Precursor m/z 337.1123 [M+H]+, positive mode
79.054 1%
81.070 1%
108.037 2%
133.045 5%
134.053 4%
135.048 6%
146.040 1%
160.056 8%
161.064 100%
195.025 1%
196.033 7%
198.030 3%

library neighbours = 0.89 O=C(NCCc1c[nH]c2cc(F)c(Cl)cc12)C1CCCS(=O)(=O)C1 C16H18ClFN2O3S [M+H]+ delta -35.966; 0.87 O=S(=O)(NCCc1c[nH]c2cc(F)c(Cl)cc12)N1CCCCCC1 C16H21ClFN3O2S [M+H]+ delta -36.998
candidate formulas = C10H17F5N4OS (+2.1 ppm), C13H11F3N8 (-2.5 ppm), C17H18ClFN2O2 (+2.8 ppm), C8H22FN4O5PS (+5.3 ppm), C14H22ClFN2O2S (-7.2 ppm); 83 CHNOPSFCl formulas within 10 ppm
formula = C17H18ClFN2O2
fragments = 196.033 C10H8ClFN+; 161.064 C10H8FN+; 160.056 C10H7FN+
rdbe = 9
smiles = C=CC1OCCC1C(=O)NCCc1c[nH]c2cc(F)c(Cl)cc12
instrument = Bruker timsTOF Pro 2
collision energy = 60 eV
ccs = 171.6
